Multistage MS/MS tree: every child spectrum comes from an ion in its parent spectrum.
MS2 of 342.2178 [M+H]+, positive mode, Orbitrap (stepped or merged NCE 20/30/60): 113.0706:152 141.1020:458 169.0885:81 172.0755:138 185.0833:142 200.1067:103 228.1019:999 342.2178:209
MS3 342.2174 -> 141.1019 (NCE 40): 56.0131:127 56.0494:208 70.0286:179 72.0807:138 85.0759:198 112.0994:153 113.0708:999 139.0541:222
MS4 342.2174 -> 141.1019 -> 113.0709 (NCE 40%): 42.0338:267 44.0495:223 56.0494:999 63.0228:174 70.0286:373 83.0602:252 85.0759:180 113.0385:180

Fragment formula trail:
C20H28N3O2+ -(C13H15NO)-> C7H13N2O+ -(C2H4)-> C5H9N2O+
Which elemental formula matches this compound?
C20H27N3O2
Structure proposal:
c1cc(-c2cc(C(=O)N3CCCN(C)CC3)n(CC)c2)ccc1OC
What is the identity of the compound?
1-[1-ETHYL-4-(4-METHOXYPHENYL)-1H-PYRROLE-2-CARBONYL]-4-METHYL-1,4-DIAZEPANE
